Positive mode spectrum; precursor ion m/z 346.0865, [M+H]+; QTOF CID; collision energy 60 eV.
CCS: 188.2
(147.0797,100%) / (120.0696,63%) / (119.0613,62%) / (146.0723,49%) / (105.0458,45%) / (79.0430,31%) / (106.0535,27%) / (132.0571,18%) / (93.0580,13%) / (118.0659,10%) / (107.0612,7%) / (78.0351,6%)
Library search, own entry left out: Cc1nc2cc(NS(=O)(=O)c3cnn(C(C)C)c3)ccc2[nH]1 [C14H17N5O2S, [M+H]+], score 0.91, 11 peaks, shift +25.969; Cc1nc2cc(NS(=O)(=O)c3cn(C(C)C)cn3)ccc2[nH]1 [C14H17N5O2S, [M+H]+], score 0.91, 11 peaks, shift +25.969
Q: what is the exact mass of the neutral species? 345.0783
Elemental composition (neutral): C16H15N3O4S
Main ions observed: 146.0723 C8H8N3+; 132.0571 C7H6N3+; 119.0613 C7H7N2+
Output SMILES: Cc1cc(S(=O)(=O)Nc2ccc3c(C)n[nH]c3c2)ccc1C(=O)O
